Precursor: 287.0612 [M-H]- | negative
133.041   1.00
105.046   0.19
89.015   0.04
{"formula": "C13H12N4O2S", "rdbe": "10", "smiles": "CC(=O)Nc1nc(Cn2ccc(C)c(C#N)c2=O)cs1", "instrument": "Bruker timsTOF Pro 2", "collision_energy": "60 eV", "ccs": "169.7"}
